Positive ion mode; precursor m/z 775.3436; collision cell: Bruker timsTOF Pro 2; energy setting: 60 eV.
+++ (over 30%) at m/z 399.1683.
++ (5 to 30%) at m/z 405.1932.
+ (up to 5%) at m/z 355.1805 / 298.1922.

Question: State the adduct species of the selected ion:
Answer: [2M+Na]+
Question: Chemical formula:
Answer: C23H24N2O3
Question: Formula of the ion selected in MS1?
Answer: C46H48N4NaO6+
Question: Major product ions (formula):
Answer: 399.1683 C23H24N2NaO3+
